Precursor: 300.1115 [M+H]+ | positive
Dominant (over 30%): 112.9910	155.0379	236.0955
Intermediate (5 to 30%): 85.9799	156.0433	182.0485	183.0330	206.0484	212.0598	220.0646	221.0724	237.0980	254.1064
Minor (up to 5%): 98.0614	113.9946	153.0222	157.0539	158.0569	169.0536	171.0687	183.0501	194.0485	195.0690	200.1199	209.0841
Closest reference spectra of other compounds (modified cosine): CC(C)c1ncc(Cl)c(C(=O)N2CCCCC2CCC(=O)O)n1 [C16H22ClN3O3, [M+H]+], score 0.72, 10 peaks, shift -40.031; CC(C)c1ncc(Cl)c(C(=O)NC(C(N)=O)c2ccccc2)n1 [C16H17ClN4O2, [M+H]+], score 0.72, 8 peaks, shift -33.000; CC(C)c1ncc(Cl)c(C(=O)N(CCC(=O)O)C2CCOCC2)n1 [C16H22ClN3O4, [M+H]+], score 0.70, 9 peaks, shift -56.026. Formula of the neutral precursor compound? C13H18ClN3O3. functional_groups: carboxylic acid, amide, pyrimidine, aryl chloride. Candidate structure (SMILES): CC(C)c1ncc(Cl)c(C(=O)NCC(C)(C)C(=O)O)n1. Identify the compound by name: 3-{[5-chloro-2-(propan-2-yl)pyrimidin-4-yl]formamido}-2,2-dimethylpropanoic acid. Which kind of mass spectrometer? Bruker timsTOF Pro 2. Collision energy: 40 eV. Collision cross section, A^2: 168.0.
